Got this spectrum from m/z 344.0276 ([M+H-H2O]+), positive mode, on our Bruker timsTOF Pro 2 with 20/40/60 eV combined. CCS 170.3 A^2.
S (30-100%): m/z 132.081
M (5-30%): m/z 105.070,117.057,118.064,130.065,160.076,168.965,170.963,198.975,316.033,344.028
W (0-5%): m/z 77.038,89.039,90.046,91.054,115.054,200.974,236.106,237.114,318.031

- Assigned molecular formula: C17H16BrNO3
- Best-matching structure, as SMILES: O=C(COc1ccc(Br)cc1CO)N1CCc2ccccc21
